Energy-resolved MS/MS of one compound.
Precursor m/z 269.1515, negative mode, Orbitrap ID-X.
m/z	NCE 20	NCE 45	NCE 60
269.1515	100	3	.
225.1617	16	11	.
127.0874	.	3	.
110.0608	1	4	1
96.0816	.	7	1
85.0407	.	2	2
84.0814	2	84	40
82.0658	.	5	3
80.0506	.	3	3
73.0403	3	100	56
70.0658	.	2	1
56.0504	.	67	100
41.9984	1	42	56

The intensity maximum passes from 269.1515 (C13H21N2O4-) at low energy to 56.0504 (C3H6N-) at high energy.
Question: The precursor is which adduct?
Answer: [M-H]-
Question: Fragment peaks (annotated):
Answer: 225.1617 C12H21N2O2-; 84.0814 C5H10N-; 73.0403 C2H5N2O-; 56.0504 C3H6N-; 41.9984 CNO-
Question: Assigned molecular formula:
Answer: C13H22N2O4
Question: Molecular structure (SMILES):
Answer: CN(C(=O)N1CCCC(C(=O)O)C1)C1CCOCC1
